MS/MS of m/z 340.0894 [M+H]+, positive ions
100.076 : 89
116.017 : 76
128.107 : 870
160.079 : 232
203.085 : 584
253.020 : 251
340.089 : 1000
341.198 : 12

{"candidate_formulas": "C15H12F3N3O3 (-2.8 ppm), C15H18ClN3O2S (+3.8 ppm), C12H22ClN3O2S2 (-6.1 ppm), C9H14F5N3O5 (-9.5 ppm), C12H18FNO7S (+9.8 ppm); 89 CHNOPSFCl formulas within 10 ppm", "formula": "C15H18ClN3O2S", "fragments": "253.020 C11H10ClN2OS+, 160.079 C7H14NOS+, 128.107 C7H14NO+", "diagnostic_ions": "100.076 = methylene-morpholinium", "smiles": "Clc1ccccc1-c1nnc(SCCCN2CCOCC2)o1", "instrument": "Bruker timsTOF Pro 2", "collision_energy": "20 eV"}
